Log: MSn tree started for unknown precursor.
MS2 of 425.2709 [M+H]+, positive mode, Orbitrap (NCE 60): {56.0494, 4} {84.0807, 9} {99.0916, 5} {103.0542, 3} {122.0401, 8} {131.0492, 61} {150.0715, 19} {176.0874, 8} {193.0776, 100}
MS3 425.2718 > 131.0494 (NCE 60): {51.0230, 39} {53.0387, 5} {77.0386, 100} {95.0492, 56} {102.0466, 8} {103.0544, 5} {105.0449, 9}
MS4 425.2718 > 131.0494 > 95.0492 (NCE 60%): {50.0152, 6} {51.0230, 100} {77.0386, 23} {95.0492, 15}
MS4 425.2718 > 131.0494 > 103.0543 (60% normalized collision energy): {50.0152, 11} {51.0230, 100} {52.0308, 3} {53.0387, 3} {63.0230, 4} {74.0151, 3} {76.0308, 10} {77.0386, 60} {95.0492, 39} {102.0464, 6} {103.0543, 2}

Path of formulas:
C25H34FN4O+ -(C16H27FN4)-> C9H7O+ -(C3)-> C6H7O+
C25H34FN4O+ -(C16H27FN4)-> C9H7O+ -(CO)-> C8H7+
What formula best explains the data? C25H33FN4O
Proposed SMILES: CC1CN(Cc2ccc(CC(=O)N3CCC(Nc4cccc(F)c4)CC3)cc2)CCN1
Structure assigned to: Camicinal
